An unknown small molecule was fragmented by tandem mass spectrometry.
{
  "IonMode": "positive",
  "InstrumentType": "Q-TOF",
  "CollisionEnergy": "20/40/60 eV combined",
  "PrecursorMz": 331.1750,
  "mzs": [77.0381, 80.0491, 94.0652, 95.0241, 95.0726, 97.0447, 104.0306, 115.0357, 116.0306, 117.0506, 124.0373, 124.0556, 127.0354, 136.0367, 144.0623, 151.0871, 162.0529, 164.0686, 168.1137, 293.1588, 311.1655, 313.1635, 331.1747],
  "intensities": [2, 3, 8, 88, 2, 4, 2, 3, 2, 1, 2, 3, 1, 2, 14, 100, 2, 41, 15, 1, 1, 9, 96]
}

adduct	[M+H]+
formula	C15H21F3N4O
smiles	CC(C)Cn1ccc(C(=O)NCC23CNCC2(C(F)(F)F)C3)n1
